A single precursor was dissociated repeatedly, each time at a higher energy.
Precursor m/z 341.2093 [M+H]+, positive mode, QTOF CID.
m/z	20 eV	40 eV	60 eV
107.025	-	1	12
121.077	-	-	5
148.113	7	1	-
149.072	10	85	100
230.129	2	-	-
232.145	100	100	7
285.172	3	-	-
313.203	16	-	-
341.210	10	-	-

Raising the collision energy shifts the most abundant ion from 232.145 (C13H18N3O+) to 149.072 (C8H9N2O+).
Question: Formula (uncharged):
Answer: C18H24N6O
Question: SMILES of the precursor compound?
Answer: O=C(c1cn2c(n1)CCCC2)N1CCCC1Cn1cc(C2CC2)nn1
